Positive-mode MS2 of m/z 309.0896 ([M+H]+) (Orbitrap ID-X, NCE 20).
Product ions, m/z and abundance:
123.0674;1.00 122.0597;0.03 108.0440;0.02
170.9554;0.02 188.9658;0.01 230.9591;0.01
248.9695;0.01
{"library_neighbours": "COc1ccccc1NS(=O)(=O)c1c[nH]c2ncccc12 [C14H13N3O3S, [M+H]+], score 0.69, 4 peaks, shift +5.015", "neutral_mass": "308.0831", "formula": "C14H16N2O4S", "precursor_ion": "C14H17N2O4S+", "fragments": "123.0674 C7H9NO+", "smiles": "COc1ccc(NS(=O)(=O)c2cc(N)ccc2OC)cc1"}
